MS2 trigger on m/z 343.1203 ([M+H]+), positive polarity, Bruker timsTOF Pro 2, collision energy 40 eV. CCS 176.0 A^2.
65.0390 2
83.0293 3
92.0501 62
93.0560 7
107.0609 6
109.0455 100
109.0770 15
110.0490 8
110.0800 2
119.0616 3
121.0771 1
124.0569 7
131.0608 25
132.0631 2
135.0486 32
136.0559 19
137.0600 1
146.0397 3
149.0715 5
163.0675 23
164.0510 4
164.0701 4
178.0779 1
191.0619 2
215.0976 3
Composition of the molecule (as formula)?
C17H15FN4O3
Assigned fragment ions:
163.0675 C9H8FN2+, 131.0608 C8H7N2+, 109.0455 C7H6F+
Diagnostic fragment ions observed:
109.0455 = fluorobenzyl
Structural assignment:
O=C(Cn1c(Cc2ccc(F)cc2)noc1=O)NCc1ccccn1
